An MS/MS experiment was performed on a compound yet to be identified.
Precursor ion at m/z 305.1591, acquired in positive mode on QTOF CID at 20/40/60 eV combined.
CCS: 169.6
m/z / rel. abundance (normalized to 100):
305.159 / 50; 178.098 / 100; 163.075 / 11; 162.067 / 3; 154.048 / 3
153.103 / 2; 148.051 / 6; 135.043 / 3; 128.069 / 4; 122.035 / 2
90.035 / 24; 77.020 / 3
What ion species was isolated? [M+H]+. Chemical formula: C13H19F3N4O. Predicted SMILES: C(F)(F)(F)CCN(C)C(=O)Nc1ccc(C(C)(C)C)nn1.
